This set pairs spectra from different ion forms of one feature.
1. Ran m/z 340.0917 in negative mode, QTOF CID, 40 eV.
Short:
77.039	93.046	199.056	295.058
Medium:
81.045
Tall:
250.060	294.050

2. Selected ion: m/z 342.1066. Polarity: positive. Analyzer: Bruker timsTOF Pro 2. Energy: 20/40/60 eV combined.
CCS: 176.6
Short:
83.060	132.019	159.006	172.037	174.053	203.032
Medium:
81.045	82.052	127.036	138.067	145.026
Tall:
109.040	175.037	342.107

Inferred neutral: 341.0990 from 340.0917 as [M-H]-; 341.0993 from 342.1066 as [M+H]+
formula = C15H14F3N3O3
fragments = from the [M-H]- precursor, 294.050 C13H7F3N3O2-, 250.060 C12H7F3N3-, 93.046 C5H5N2-, 81.045 C4H5N2-
smiles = COC(=O)C(c1cc(F)c(F)c(F)c1)N(C)C(=O)c1ccnn1C
